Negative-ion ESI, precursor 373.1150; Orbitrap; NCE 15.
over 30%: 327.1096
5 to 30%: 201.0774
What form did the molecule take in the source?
[M+HCOO]-
Candidate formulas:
C14H24ClF2O2P (-0.8 ppm), C16H16N4O4 (-1.1 ppm), C13H22F2O5S (+3.6 ppm), C16H19ClF2N2O (+4.3 ppm); 29 CHNOPSFCl formulas within 5 ppm
Formula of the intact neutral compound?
C16H16N4O4
For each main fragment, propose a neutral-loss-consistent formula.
327.1096 C16H15N4O4-
In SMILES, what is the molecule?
COc1coc(C(=O)NCCCc2nnc3ccccn23)cc1=O
